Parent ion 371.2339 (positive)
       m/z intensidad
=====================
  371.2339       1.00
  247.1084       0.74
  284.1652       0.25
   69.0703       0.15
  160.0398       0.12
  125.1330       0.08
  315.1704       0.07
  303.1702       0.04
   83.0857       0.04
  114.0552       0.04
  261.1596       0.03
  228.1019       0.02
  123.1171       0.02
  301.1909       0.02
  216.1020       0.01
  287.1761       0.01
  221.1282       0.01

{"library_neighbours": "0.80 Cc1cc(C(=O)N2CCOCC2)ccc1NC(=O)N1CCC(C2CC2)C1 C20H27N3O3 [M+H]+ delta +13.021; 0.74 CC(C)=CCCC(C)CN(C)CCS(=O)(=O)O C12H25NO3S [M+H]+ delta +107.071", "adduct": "[M+H]+", "formula": "C22H30N2O3", "diagnostic_ions": "69.0703 = prenyl cation", "smiles": "CC(C)=CC1C(C(=O)Nc2cccc(C(=O)N3CCOCC3)c2C)C1(C)C", "instrument": "Bruker timsTOF Pro 2", "collision_energy": "20 eV", "ccs": "203.0"}
